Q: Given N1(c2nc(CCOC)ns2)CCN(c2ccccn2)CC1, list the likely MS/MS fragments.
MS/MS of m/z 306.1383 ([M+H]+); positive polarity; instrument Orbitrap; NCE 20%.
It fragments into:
picco 121.0758: 23.4; picco 147.0914: 5.9; picco 162.1023: 3.9; picco 186.0694: 4.6; picco 274.1119: 5.5; picco 306.1378: 100.0
